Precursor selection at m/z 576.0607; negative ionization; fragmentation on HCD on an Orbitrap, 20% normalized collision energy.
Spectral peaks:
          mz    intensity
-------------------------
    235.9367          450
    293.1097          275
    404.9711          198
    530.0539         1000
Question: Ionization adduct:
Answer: [M+HCOO]-
Question: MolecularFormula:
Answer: C21H21F3IN3O2
Question: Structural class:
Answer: Benzene and substituted derivatives / Benzoic acids and derivatives
Question: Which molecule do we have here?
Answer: Cobimetinib
Question: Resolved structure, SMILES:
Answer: O=C(c1ccc(F)c(F)c1Nc1ccc(I)cc1F)N1CC(O)(C2CCCCN2)C1
